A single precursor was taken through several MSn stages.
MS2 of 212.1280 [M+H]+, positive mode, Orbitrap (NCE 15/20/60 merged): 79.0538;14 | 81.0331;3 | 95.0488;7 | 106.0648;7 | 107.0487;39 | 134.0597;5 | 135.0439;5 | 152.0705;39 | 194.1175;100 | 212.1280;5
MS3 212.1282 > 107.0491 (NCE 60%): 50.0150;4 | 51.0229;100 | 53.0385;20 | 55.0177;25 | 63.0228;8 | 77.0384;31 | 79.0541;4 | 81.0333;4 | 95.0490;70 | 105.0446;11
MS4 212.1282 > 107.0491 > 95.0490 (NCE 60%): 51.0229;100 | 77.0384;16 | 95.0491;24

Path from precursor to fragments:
C11H18NO3+ -(C4H11NO2)-> C7H7O+ -(C)-> C6H7O+
Which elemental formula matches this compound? C11H17NO3
What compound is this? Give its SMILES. CC(C)NCC(O)c1ccc(O)c(O)c1
Name: Isoproterenol
